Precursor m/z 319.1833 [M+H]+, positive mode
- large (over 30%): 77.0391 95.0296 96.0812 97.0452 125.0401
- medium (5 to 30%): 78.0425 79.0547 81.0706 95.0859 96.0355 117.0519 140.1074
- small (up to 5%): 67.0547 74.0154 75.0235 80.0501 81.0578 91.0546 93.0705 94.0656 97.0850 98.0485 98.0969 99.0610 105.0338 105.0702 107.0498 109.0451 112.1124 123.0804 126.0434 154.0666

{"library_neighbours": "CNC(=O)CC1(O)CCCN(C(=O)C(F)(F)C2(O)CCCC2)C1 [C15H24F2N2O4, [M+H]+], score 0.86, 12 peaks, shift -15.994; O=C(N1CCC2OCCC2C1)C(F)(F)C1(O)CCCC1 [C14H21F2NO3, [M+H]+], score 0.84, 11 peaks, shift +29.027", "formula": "C15H24F2N2O3", "smiles": "NC(=O)CC1CCCN(C(=O)C(F)(F)C2(O)CCCC2)CC1", "instrument": "Bruker timsTOF Pro 2", "collision_energy": "60 eV", "ccs": "167.2"}
